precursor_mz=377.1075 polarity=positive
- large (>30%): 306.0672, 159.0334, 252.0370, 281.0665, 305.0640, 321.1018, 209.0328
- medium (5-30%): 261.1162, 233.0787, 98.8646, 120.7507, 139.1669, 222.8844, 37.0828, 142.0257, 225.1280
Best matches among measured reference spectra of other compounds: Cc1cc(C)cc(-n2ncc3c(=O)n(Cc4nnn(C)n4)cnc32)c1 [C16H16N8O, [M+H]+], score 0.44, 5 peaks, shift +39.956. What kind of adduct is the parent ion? [M+H]+. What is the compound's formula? C15H11F3N8O. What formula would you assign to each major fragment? 281.0665 C12H8F3N4O+. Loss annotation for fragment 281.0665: C3H4N4. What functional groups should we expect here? benzene ring, pyrazole, pyrimidine, trifluoromethyl. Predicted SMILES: n1cc2c(=O)n(Cc3nnn(C)n3)cnc2n1-c1cccc(C(F)(F)F)c1. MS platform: Bruker timsTOF Pro 2. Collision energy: stepped 20/40/60 eV. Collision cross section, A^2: 184.6.
